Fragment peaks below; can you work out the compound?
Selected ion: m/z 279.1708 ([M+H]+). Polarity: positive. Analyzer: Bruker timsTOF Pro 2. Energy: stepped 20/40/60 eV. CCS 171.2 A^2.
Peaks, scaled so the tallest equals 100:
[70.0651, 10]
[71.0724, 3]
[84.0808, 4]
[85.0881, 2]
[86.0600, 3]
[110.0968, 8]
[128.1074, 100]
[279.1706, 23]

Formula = C15H22N2O3
Groups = amide; methoxy; tertiary amine; benzene ring; morpholine
Smiles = c1(NC(=O)CN2CC(C)OC(C)C2)cccc(OC)c1
Name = 2-(2,6-dimethylmorpholin-4-yl)-N-(3-methoxyphenyl)acetamide
